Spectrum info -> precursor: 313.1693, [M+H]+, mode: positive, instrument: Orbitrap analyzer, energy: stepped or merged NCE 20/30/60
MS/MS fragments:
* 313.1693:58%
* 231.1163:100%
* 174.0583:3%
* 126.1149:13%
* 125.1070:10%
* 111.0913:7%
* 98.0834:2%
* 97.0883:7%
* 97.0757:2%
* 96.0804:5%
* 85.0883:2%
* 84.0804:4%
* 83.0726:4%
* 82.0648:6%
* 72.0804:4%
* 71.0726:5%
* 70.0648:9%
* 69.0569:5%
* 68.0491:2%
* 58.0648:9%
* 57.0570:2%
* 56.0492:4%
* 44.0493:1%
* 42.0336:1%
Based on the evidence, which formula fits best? C14H24N4O2S. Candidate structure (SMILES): Cc1cnn(CCN2CCCN(S(=O)(=O)C3CC3)CC2)c1.
